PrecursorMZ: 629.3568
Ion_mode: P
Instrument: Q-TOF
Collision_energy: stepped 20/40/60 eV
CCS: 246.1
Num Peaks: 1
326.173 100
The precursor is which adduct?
[2M+Na]+
Predicted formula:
C18H25NO3
